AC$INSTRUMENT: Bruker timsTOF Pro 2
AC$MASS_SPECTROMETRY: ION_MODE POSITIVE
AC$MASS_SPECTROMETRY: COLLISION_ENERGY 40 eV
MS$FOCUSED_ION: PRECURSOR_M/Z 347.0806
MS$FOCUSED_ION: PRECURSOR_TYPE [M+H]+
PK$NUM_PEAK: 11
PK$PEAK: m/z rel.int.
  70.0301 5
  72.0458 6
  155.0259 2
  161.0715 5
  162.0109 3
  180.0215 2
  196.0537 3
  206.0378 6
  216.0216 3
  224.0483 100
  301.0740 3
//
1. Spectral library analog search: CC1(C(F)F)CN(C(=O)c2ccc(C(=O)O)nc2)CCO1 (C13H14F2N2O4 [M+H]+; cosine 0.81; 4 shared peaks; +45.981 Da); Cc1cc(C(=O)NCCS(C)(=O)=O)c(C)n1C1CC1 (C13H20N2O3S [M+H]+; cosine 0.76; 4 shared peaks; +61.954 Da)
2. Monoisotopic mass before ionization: 346.0720
3. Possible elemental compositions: C17H15ClN2O4 (+3.7 ppm), C14H19Cl2F3O2 (+5.5 ppm), C10H20FN2O6PS (-8.8 ppm); 110 CHNOPSFCl formulas within 10 ppm
4. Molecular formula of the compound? C17H15ClN2O4
5. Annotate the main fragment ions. 301.0740 C16H14ClN2O2+; 224.0483 C11H11ClNO2+; 206.0378 C11H9ClNO+; 161.0715 C9H9N2O+; 72.0458 C3H6NO+; 70.0301 C3H4NO+
6. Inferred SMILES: O=C(O)c1ccc(C(=O)N2CCOC(c3ccc(Cl)cc3)C2)cn1
